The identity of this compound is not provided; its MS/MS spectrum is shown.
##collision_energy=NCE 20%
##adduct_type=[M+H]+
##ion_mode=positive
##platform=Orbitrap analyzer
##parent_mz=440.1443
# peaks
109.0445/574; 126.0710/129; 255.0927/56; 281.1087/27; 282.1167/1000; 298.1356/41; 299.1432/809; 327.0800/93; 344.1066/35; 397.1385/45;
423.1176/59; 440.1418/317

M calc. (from [M+H]+): 440.1443 - 1.0073 = 439.1370 Da
Candidate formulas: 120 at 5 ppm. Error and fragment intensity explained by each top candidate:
C21H16F3N7O +0.4 ppm, 100%
C16H22FN9OS2 -0.6 ppm, 100%
C10H21F4N9O4S -0.7 ppm, 100%
C23H22FN3O3S +1.0 ppm, 100%
C15H18FN9O6 +1.4 ppm, 100%
C23H22FN3O3S and C21H16F3N7O tie on the fragments. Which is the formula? C23H22FN3O3S (+1.0 ppm, RDBE 14).
Fragment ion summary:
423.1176 C23H20FN2O3S+, loss of ammonia (H3N)
344.1066 C17H18N3O3S+, loss of C6H5F
327.0800 C17H15N2O3S+, loss of C6H8FN
298.1356 C17H17FN3O+, loss of C6H6O2S
255.0927 C15H12FN2O+, loss of C8H11NO2S
126.0710 C7H9FN+, loss of C16H14N2O3S
109.0445 C7H6F+, loss of C16H17N3O3S; fluorobenzyl
Q: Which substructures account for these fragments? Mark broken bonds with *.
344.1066 *CNC(=O)Nc1ccc2c(c1)N(S(=O)(=O)c1ccccc1)CCC2
298.1356 *N1CCCc2ccc(NC(=O)NCc3ccc(F)cc3)cc21
255.0927 *Cc1ccc(NC(=O)NCc2ccc(F)cc2)cc1*
126.0710 *NCc1ccc(F)cc1
Solution: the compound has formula C23H22FN3O3S and SMILES O=C(NCc1ccc(F)cc1)Nc1ccc2c(c1)N(S(=O)(=O)c1ccccc1)CCC2.
